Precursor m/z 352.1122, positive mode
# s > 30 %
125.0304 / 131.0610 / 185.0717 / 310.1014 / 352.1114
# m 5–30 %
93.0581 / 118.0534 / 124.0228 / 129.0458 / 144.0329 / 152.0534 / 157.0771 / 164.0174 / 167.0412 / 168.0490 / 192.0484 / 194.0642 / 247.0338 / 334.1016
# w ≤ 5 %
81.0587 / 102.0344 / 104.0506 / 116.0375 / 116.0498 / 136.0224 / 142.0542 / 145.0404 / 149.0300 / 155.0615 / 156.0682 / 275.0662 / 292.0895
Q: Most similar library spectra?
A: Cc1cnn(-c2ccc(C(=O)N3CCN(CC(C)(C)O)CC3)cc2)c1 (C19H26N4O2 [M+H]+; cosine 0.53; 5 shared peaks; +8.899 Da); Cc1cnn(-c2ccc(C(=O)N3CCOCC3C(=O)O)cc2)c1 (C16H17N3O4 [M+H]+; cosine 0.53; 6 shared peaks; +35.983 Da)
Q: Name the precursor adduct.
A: [M+H]+
Q: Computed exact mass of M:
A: 351.1041
Q: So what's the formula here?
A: C19H17N3O2S
Q: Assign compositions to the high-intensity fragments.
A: 334.1016 C19H16N3OS+; 310.1014 C17H16N3OS+; 194.0642 C10H12NOS+; 192.0484 C10H10NOS+; 185.0717 C11H9N2O+; 157.0771 C10H9N2+; 131.0610 C8H7N2+; 125.0304 C6H7NS+
Q: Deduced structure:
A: CC(=O)Nc1ccc(SC2CCN(c3ccc(C#N)cc3)C2=O)cc1
Q: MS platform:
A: Bruker timsTOF Pro 2
Q: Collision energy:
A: 20/40/60 eV combined
Q: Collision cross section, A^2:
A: 192.0
